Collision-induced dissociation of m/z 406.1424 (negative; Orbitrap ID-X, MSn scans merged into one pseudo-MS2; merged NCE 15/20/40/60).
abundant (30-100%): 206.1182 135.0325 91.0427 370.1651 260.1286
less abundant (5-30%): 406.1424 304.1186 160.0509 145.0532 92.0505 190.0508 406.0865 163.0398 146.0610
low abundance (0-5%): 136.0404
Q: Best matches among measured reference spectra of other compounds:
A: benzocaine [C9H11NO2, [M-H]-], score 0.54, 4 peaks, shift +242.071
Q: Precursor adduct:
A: [M+Cl]-
Q: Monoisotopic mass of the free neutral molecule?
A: 371.1733
Q: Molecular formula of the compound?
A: C21H25NO5
Q: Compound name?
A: pentyl 4-{[(2-oxohexahydro-2H-3,5-methanocyclopenta[b]furan-7-yl)carbonyl]amino}benzoate
Q: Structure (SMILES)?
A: CCCCCOC(=O)c1ccc(NC(=O)C2C3CC4OC(=O)C2C4C3)cc1
